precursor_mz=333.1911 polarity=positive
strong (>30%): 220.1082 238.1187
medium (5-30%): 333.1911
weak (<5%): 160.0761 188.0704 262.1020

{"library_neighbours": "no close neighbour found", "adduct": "[M+H]+", "formula": "C17H24N4O3", "smiles": "CC(=O)NCC1CCn2ncc(C(=O)N3CCOCC34CC4)c2C1", "instrument": "Orbitrap ID-X", "collision_energy": "NCE 20%"}
